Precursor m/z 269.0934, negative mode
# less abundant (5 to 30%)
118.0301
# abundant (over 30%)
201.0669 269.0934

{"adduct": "[M-H]-", "formula": "C15H14N2O3", "precursor_ion": "C15H13N2O3-", "fragments": "201.0669 C11H9N2O2-, 118.0301 C7H4NO-", "smiles": "O=C(NC1CC1)c1ccc(NC(=O)c2ccco2)cc1", "instrument": "Bruker timsTOF Pro 2", "collision_energy": "20 eV", "ccs": "168.9"}
